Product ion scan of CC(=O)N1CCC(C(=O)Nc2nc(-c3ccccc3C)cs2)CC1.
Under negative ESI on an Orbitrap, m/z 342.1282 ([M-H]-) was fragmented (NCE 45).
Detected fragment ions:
{"mz_values": [57.9752,71.9909,147.0269,152.0824,188.0407,189.0486,194.0928,300.1171,342.1280], "intensity_values": [45,131,20,122,121,597,999,285,223]}
